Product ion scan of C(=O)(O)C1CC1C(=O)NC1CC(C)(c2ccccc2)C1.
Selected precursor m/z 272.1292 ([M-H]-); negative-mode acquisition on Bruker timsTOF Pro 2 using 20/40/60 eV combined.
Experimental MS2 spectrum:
[83.0494, 22.0] (C5H7O-), [110.0604, 88.1] (C6H8NO-), [228.1394, 93.6] (C15H18NO-), [254.1180, 5.1] (C16H16NO2-), [272.1289, 100.0] (C16H18NO3-)
Ion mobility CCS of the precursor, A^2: 183.0
